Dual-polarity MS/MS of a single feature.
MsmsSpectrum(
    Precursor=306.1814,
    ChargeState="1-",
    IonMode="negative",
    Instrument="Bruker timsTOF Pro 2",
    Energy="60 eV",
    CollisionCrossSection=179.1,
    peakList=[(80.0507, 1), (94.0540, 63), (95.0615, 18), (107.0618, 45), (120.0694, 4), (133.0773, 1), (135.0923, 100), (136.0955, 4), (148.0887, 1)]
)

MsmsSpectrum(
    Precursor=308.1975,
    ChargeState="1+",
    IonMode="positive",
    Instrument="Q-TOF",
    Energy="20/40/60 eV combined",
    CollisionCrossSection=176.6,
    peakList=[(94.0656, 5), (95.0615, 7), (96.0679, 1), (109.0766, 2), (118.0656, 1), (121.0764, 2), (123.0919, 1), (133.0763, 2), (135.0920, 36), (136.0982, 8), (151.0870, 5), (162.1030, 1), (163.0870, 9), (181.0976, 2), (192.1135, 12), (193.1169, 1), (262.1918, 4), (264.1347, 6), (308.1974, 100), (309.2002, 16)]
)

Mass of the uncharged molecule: 307.1887 from 306.1814 as [M-H]-; 307.1902 from 308.1975 as [M+H]+.
Formula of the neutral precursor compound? C16H25N3O3
Can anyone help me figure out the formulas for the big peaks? from the [M+H]+ precursor, 264.1347 C13H18N3O3+; 192.1135 C10H14N3O+; 163.0870 C9H11N2O+; 135.0920 C8H11N2+; 95.0615 C5H7N2+
What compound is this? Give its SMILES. C(C)C(CC)(CNC(=O)C1CCc2cnc(C)n2C1)C(=O)O
